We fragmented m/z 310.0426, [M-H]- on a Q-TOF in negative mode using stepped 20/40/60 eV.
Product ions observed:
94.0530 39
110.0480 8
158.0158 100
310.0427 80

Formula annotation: C13H14ClN3O2S. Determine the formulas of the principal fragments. 94.0530 C5H6N2-. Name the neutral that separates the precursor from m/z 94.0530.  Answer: C8H7ClNO2S. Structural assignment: Cc1[nH]nc(C)c1S(=O)(=O)N1CCc2c(Cl)cccc21.
